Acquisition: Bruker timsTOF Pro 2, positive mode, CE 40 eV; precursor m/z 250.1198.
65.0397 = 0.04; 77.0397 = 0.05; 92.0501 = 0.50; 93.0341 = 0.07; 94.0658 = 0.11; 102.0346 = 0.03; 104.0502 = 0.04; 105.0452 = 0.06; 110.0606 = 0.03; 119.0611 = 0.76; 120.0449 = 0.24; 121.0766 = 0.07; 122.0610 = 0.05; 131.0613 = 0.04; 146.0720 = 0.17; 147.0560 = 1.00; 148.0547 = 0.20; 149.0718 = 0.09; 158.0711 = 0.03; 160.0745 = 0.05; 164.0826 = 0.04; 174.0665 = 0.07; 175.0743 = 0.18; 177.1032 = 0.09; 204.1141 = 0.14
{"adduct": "[M+H]+", "candidate_formulas": "C12H15N3O3 (+4.7 ppm), C7H16ClN7O (+8.2 ppm), C7H13F2N7O (-9.8 ppm); 11 CHNOPSFCl formulas within 10 ppm", "formula": "C12H15N3O3", "smiles": "CCC(NC(=O)c1cncnc1C1CC1)C(=O)O"}
